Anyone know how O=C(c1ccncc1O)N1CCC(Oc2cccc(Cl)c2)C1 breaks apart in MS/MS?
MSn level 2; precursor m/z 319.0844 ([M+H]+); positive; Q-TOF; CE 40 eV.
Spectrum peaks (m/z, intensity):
122.025	100	C6H4NO2+
78.034	19	C5H4N+
94.029	17	C5H4NO+
70.066	15	C4H8N+
198.069	10	C10H13ClNO+
124.040	2	C6H6NO2+
